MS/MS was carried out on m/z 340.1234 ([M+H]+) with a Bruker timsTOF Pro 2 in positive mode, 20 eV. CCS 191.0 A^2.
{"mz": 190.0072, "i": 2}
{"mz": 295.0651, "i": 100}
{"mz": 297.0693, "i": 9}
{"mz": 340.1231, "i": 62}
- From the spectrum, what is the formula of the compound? C17H17N5OS
- Any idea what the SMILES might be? CN(C)Cc1cccc(NC(=O)c2csc(-c3cnccn3)n2)c1
